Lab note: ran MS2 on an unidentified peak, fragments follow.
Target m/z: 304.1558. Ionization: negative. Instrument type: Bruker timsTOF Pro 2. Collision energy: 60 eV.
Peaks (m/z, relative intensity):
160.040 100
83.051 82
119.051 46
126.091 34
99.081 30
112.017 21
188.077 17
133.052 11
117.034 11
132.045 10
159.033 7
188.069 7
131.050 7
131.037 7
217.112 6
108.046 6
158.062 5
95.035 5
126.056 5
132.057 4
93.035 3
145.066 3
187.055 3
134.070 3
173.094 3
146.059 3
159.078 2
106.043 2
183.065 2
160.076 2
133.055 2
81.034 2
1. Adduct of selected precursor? [M-H]-
2. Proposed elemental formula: C17H23NO4
3. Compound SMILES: COc1ccc(C2CCN(C(=O)CC(C)(C)C(=O)O)C2)cc1
